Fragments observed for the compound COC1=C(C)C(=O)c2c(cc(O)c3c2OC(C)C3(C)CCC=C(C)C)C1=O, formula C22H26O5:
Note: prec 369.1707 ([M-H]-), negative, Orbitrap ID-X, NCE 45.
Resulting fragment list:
# mass,abundance
199.076,16
229.050,61
243.065,41
244.073,46
245.081,12
257.044,100
271.060,55
272.068,12
282.161,45
287.091,13
326.150,14
369.168,13
